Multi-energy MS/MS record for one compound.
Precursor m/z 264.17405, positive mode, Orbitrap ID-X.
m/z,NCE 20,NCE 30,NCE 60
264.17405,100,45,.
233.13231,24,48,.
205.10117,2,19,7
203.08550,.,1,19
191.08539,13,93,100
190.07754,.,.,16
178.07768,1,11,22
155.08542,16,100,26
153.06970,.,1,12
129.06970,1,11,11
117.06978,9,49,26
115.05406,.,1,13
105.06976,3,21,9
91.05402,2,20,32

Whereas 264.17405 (C19H22N+) is the most intense fragment under gentle conditions, 191.08539 (C15H11+) prevails under harsh ones.
1. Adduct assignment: [M+H]+
2. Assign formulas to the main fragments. 233.13231 C18H17+; 205.10117 C16H13+; 203.08550 C16H11+; 191.08539 C15H11+; 190.07754 C15H10+; 178.07768 C14H10+; 155.08542 C12H11+; 153.06970 C12H9+
3. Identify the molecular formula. C19H21N
4. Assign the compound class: Benzenoids / Dibenzocycloheptenes
5. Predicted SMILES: CNCCCC1c2ccccc2C=Cc2ccccc21
6. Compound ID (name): protriptyline
